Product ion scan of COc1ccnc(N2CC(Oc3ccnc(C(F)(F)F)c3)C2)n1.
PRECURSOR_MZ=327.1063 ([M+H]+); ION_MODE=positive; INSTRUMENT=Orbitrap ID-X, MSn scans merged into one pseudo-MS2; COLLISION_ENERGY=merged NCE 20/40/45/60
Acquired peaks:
327.106 100
138.066 40
109.039 37
164.082 14
150.066 9
69.045 8
82.029 6
182.041 6
